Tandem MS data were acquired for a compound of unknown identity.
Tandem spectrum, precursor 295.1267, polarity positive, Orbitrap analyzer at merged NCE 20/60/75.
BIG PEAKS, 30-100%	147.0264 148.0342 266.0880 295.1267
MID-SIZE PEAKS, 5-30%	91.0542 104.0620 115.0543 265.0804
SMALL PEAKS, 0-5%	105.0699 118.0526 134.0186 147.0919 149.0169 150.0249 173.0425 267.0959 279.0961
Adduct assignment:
[M+H]+
So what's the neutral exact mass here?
294.1191
Which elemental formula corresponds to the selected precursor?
C18H19N2S+
Note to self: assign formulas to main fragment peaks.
266.0880 C16H14N2S+; 265.0804 C16H13N2S+; 104.0620 C8H8+; 91.0542 C7H7+
The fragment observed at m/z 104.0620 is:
C8H8+
How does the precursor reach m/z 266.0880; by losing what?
C2H5
Neutral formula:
C18H18N2S
Rings/DBs:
11
Chemical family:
Organoheterocyclic compounds > Azoles > Thiazoles
Present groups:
benzene ring; pyridine; thiazole
Elucidated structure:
CCCc1cc(-c2nc(-c3ccc(C)cc3)cs2)ccn1
Assigned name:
Fatostatin
